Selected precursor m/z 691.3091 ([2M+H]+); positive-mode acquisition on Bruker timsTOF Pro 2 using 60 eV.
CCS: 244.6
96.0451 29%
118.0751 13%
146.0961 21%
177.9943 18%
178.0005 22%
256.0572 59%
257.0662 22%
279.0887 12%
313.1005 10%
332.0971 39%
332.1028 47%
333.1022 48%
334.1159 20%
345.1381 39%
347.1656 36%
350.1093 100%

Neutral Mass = 345.1511
Formula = C18H23N3O2S
Fragments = 313.1005 C17H17N2O2S+
Groups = amide, thioether, benzene ring, pyrimidine
Smiles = Cc1cc(=O)[nH]c(CNC(=O)CSc2ccc(C(C)(C)C)cc2)n1
